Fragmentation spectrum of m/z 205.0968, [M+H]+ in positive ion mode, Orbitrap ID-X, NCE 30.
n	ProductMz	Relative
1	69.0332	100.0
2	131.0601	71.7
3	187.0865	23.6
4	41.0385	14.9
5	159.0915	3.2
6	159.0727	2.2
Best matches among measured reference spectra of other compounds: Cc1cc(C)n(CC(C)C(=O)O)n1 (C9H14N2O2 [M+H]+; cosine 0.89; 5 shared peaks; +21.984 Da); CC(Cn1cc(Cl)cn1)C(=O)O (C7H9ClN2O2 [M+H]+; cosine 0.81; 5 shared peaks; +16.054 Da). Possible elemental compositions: C11H12N2O2 (-1.7 ppm), C6H13ClN6 (+2.5 ppm), C6H12F4N2O (+4.6 ppm). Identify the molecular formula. C11H12N2O2. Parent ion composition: C11H13N2O2+. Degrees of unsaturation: 7. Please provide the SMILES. CC(Cn1ncc2ccccc21)C(=O)O.
